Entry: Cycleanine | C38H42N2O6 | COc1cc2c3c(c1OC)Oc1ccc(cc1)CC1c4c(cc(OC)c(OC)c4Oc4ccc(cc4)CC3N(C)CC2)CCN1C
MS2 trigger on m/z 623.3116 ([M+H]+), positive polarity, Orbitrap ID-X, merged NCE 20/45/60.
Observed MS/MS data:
Intermediate [5-30%]: 159.1041; 174.0912; 176.1069; 190.0860; 204.1018; 268.1097; 280.1094; 281.1174; 293.1175; 298.1442; 311.1520; 312.1596; 381.1815; 400.1911; 592.2685. Dominant [>30%]: 623.3116.
